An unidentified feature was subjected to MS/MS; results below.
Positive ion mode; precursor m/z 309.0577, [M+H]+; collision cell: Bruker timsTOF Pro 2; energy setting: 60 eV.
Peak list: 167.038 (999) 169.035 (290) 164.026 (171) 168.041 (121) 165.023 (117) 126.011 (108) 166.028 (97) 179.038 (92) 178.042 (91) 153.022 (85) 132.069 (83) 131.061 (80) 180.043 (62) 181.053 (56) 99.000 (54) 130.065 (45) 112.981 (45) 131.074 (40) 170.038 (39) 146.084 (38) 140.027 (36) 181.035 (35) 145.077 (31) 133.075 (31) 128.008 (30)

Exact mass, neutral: 308.0499. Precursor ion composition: C13H14ClN4OS+. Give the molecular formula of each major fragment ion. 167.038 C8H8ClN2+, 165.023 C6H5N4S+, 164.026 C9H7ClN+. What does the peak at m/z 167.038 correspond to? C8H8ClN2+. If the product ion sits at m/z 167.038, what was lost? C5H6N2OS. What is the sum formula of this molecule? C13H13ClN4OS. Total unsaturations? 9. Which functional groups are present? amide, aniline nitrogen, benzene ring, aryl chloride. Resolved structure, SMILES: CN1CCCN(C(=O)c2cnsn2)c2cc(Cl)ccc21.
